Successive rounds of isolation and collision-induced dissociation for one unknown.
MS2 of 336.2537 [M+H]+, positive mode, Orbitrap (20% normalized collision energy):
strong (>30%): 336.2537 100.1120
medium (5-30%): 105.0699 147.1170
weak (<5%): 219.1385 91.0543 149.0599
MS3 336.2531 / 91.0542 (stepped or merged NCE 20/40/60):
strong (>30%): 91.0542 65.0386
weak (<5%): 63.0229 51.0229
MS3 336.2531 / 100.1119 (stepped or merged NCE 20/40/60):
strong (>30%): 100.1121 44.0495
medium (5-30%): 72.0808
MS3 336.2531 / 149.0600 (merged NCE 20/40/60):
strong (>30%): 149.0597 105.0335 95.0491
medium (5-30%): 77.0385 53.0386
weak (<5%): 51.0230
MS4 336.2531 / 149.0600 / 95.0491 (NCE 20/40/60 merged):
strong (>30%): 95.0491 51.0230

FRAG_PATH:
C20H34NO3+, minus C13H27NO3 gives C7H7+
C20H34NO3+, minus C14H20O3 gives C6H14N+
FORMULA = C20H33NO3
NAME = Oxeladin
SMILES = CCN(CC)CCOCCOC(=O)C(CC)(CC)c1ccccc1
